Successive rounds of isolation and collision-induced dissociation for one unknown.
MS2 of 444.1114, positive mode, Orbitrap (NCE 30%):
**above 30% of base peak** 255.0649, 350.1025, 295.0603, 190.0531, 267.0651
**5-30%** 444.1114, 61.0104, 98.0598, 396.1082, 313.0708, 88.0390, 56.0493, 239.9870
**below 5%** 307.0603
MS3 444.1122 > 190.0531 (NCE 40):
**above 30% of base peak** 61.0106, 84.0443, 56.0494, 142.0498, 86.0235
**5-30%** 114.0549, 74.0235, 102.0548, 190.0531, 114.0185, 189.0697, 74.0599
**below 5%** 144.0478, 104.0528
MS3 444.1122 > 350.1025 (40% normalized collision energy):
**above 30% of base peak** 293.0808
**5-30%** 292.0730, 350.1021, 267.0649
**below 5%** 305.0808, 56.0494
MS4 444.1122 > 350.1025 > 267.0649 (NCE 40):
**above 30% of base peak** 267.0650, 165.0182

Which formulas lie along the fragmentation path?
C22H22NO7S+ -(C15H10O4)-> C7H12NO3S+
C22H22NO7S+ -(C2H6O2S)-> C20H16NO5+ -(C4H5NO)-> C16H11O4+
adduct	[M+H]+
formula	C22H21NO7S
class	Flavonoids
smiles	CSCCC(NC(=O)COc1cc(O)c2c(=O)cc(-c3ccccc3)oc2c1)C(=O)O
